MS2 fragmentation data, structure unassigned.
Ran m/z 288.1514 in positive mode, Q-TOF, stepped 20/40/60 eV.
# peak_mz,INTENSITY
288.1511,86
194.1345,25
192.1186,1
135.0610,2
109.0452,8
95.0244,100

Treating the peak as [M+H]+ leaves a neutral of 288.1514 - 1.0073 = 287.1441 Da.
Against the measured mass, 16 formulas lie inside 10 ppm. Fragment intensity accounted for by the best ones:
C13H19F2N3O2 -1.4 ppm, 100%
C16H18FN3O +2.6 ppm, 100%
C14H23FNO2P -3.2 ppm, 100%
C9H15F2N9 +7.9 ppm, 100%
Coverage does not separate C16H18FN3O from C9H15F2N9; the formula is C16H18FN3O (+2.6 ppm, RDBE 9).
Sub-formulas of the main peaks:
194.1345 C12H17FN+, loss of C4H2N2O
109.0452 C7H6F+, loss of C9H13N3O; fluorobenzyl
95.0244 C4H3N2O+, loss of C12H16FN
Hence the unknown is O=C(c1cc[nH]n1)N1CCC(Cc2ccc(F)cc2)CC1, corresponding to C16H18FN3O.
